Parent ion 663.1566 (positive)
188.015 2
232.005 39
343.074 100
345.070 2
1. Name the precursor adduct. [2M+Na]+
2. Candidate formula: C15H16N2O4S
3. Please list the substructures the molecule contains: carboxylic acid, amide, piperidine, thiophene
4. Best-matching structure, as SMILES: O=C(O)C1CCCCN1C(=O)Cc1coc(-c2cccs2)n1
5. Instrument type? Bruker timsTOF Pro 2
6. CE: 20/40/60 eV combined
7. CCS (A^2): 232.6
